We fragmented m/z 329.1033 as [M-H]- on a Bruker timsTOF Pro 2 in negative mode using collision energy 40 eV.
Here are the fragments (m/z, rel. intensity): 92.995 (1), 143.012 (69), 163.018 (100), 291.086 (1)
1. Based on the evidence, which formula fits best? C14H14F4N4O
2. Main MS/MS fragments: 163.018 C7H3F4-; 143.012 C7H2F3-
3. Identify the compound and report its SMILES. Cc1nc(CCCNC(=O)c2cccc(C(F)(F)F)c2F)n[nH]1
